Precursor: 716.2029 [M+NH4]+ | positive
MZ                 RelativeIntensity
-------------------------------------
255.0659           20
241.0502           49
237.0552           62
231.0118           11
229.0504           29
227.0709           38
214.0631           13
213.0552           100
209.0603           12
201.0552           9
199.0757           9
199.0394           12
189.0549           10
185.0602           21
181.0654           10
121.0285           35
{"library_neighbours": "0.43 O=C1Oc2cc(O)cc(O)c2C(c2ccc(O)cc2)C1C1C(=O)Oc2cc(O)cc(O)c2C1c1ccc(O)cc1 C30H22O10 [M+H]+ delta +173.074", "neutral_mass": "698.1669", "formula": "C34H34O14S", "precursor_ion": "C34H38NO14S+", "smiles": "C(=O)(CC1CC2(SC34CC(CC(=O)OC)OC(C)C3(O)C(=O)c3c(O)cccc3C4=O)C(=O)c3cccc(O)c3C(=O)C2(O)C(C)O1)OC", "name": "(-)-BE-52440A", "instrument": "Orbitrap ID-X", "collision_energy": "NCE 60%"}
